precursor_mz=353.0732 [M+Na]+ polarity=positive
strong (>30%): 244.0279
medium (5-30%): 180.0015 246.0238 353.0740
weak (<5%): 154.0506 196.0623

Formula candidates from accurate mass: C17H15FN2O2S (+0.5 ppm), C18H19O2PS (-1.1 ppm), C14H16F2N2O3S (-3.0 ppm), C14H14ClF3N4 (-5.8 ppm), C11H15ClF4N4O (-9.3 ppm); 83 CHNOPSFCl formulas within 10 ppm. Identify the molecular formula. C17H15FN2O2S. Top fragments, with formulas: 246.0238 C10H8FN2NaOS+, 244.0279 C10H9N2NaO2S+, 180.0015 C7H6FNaOS+. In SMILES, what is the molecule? Cc1ccccc1-c1noc(CS(=O)Cc2cccc(F)c2)n1. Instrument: Bruker timsTOF Pro 2. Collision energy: 20 eV. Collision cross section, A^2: 178.3.
